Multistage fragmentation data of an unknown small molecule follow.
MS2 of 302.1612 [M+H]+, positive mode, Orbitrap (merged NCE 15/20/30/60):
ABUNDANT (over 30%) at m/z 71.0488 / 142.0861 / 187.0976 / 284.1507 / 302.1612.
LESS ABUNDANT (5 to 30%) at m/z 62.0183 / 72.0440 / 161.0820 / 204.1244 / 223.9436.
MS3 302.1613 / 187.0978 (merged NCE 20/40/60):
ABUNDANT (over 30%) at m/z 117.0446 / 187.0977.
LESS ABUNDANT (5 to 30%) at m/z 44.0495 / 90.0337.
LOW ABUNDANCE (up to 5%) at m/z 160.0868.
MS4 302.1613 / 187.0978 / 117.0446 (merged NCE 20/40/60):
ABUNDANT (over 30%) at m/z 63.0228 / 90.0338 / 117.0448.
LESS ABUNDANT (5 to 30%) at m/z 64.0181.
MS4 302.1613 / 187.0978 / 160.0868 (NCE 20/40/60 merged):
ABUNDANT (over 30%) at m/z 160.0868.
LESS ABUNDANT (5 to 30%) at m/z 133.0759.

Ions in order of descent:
C15H20N5O2+, minus C5H9NO2 gives C10H11N4+, minus CHN gives C9H10N3+
FORMULA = C15H19N5O2
SMILES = O=C(NCCNc1cc(-n2cccc2)ncn1)C1CCCO1
